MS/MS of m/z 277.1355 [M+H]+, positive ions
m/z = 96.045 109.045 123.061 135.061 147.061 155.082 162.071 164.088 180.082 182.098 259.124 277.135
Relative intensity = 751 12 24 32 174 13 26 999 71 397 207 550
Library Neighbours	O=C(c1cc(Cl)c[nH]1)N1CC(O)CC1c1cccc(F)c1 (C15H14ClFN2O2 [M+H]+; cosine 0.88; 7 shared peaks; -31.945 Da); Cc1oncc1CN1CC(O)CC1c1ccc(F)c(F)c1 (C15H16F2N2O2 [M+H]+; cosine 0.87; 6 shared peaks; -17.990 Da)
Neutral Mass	276.1274
Candidate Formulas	C15H17FN2O2 (+3.0 ppm), C14H22ClFO2 (-3.7 ppm), C9H19F3N2O4 (-5.3 ppm), C10H20N4O3S (+9.5 ppm); 19 CHNOPSFCl formulas within 10 ppm
Formula	C15H17FN2O2
Fragments	259.124 C15H16FN2O+; 182.098 C10H13FNO+; 164.088 C10H11FN+; 147.061 C10H8F+; 96.045 C5H6NO+
Smiles	C1C(O)CN(Cc2cnoc2C)C1c1ccc(F)cc1
Instrument	Bruker timsTOF Pro 2
Collision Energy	20 eV
Ccs	161.8
